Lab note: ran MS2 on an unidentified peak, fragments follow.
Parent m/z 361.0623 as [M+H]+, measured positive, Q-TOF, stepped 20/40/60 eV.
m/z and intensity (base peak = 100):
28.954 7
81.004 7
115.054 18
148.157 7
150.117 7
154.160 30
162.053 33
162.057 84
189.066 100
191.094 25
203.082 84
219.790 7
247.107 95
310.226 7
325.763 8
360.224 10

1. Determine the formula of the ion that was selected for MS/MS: C14H18ClN2O5S+
2. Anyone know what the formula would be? C14H17ClN2O5S
3. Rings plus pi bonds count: 7
4. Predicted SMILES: CS(=O)(=O)N1CCC(C(=O)Nc2ccc(Cl)c(C(=O)O)c2)CC1
